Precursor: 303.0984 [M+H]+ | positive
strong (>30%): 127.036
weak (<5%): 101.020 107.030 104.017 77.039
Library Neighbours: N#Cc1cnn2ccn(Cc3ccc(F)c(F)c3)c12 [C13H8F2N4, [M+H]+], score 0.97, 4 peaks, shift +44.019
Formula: C13H16F2N2O2S
Smiles: CC(Cc1c(F)cccc1F)NC(=O)CSCC(N)=O
Instrument: Bruker timsTOF Pro 2
Collision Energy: 60 eV
